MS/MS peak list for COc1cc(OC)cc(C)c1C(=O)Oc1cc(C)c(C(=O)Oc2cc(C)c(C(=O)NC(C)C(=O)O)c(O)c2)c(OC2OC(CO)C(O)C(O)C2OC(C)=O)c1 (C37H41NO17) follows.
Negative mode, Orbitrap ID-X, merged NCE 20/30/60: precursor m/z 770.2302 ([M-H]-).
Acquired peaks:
(88.040 | 0.21) [C3H6NO2-]
(105.034 | 0.25) [C7H5O-]
(114.019 | 1.00) [C4H4NO3-]
(123.045 | 0.59) [C7H7O2-]
(149.024 | 0.54) [C8H5O3-]
(176.071 | 0.20) [C10H10NO2-]
(220.061 | 0.23) [C11H10NO4-]
(238.071 | 0.82) [C11H12NO5-]
